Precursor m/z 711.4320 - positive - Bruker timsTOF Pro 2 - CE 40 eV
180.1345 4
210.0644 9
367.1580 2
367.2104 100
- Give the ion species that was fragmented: [2M+Na]+
- Identify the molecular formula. C19H28N4O2
- Canonical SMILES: C1(CO)(CC(C)C)CCCN1C(=O)NCCc1cn2ccccc2n1
